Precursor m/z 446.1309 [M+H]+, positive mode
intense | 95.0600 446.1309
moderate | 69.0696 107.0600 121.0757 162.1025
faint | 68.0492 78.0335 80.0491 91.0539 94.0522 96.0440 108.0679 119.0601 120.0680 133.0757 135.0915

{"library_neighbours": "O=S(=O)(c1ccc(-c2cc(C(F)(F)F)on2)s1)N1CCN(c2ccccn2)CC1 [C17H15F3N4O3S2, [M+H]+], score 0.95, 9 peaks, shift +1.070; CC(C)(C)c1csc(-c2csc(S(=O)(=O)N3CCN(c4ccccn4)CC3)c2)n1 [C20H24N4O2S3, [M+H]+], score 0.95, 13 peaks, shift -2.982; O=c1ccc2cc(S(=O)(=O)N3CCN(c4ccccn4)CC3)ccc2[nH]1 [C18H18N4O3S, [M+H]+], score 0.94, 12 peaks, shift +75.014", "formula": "C20H23N5O3S2", "fragments": "162.1025 C9H12N3+, 121.0757 C7H9N2+, 107.0600 C6H7N2+, 95.0600 C5H7N2+, 69.0696 C5H9+", "smiles": "O=S(=O)(c1cc(-c2noc(C3CCCC3)n2)cs1)N1CCN(c2ccccn2)CC1", "name": "1-{[4-(5-CYCLOPENTYL-1,2,4-OXADIAZOL-3-YL)THIOPHEN-2-YL]SULFONYL}-4-(PYRIDIN-2-YL)PIPERAZINE", "instrument": "Orbitrap ID-X", "collision_energy": "NCE 20/45/60 merged"}
